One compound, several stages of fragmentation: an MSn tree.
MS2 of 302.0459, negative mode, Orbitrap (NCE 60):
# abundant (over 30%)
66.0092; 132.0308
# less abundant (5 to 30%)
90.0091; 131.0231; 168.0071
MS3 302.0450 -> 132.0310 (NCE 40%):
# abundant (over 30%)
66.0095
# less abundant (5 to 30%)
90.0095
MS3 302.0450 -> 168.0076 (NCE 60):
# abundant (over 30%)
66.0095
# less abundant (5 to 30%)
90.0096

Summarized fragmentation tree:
C10H10ClFN5O3- -(C5H8ClFO3)-> C5H2N5-
C10H10ClFN5O3- -(C5H7FO3)-> C5H3ClN5-
{"adduct": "[M-H]-", "formula": "C10H11ClFN5O3", "class": "Purine nucleosides / Purine 2-deoxyribonucleosides", "smiles": "Nc1nc(Cl)nc2c1ncn2C1OC(CO)C(O)C1F", "name": "Clofarabine"}
